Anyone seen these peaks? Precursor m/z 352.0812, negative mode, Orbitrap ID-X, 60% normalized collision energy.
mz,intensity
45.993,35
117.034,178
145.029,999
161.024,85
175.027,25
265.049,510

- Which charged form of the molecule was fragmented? [M-H]-
- What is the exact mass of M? 353.0899
- Which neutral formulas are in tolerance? C9H17Cl2N9O2 (+0.7 ppm), C9H21F2N3O5S2 (-1.7 ppm), C11H16F5NO6 (-3.7 ppm), C19H15NO6 (-4.1 ppm); 50 CHNOPSFCl formulas within 5 ppm
- What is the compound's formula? C19H15NO6
- Fragment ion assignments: 265.049 C16H9O4-; 161.024 C9H5O3-; 145.029 C9H5O2-; 117.034 C8H5O-; 45.993 NO2-
- Compound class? Hydroxycoumarins
- Common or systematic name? Acenocoumarol
- Translate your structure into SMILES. CC(=O)CC(c1ccc([N+](=O)[O-])cc1)c1c(O)c2ccccc2oc1=O
